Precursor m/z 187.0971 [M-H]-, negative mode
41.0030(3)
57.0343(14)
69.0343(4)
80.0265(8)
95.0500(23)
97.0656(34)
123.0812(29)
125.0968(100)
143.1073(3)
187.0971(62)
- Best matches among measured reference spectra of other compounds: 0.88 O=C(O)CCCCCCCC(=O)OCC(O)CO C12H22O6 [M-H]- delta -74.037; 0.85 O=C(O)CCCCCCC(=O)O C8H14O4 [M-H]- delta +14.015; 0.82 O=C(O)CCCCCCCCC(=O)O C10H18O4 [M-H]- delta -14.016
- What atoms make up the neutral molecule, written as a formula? C9H16O4
- What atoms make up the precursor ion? C9H15O4-
- Top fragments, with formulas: 125.0968 C8H13O-; 123.0812 C8H11O-; 97.0656 C6H9O-; 95.0500 C6H7O-; 57.0343 C3H5O-
- What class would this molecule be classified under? Lipids and lipid-like molecules > Fatty Acyls > Fatty acids and conjugates
- Biosynthetic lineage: Fatty acids > Fatty Acids and Conjugates > Dicarboxylic acids
- Compound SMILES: C(CCCCC(=O)O)CCC(=O)O
- What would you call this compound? azelaic acid
- Biological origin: Homo sapiens, Fritillaria monantha, Fritillaria hupehensis
- MS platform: Orbitrap ID-X, MSn scans merged into one pseudo-MS2
- Collision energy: stepped or merged NCE 20/30/40/60
